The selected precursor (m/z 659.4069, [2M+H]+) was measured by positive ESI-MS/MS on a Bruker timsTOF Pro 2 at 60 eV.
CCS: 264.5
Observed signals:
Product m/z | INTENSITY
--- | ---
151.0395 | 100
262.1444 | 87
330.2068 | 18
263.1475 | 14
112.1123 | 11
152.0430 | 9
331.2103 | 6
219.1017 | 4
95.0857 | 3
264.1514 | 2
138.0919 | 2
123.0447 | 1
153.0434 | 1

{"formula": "C20H27NO3", "fragments": "330.2068 C20H28NO3+; 262.1444 C15H20NO3+; 219.1017 C13H15O3+; 151.0395 C8H7O3+; 112.1123 C7H14N+; 95.0857 C7H11+", "groups": "amide, methoxy, benzene ring, pyrrolidine", "smiles": "C1CCCC1Oc1ccc(C(=O)N2CCCC2C2CC2)cc1OC", "name": "1-[4-(cyclopentyloxy)-3-methoxybenzoyl]-2-cyclopropylpyrrolidine"}
